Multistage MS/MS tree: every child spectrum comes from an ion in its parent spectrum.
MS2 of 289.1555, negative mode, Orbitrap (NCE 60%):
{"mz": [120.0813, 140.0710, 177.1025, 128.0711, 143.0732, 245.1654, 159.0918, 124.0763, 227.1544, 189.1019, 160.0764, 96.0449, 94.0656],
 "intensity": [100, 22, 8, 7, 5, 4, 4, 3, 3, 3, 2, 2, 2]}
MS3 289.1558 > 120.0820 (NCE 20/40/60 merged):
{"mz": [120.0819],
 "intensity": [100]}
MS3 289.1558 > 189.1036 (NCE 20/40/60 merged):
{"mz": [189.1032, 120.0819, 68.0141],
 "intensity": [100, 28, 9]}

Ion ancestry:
C16H21N2O3- -(C8H11NO3)-> C8H10N-
C16H21N2O3- -(C5H8O2)-> C11H13N2O-
Question: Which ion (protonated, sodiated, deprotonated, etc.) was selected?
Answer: [M-H]-
Question: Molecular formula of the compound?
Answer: C16H22N2O3
Question: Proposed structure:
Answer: Cc1ccc(NC(=O)CN2CCC(C(=O)O)CC2)c(C)c1
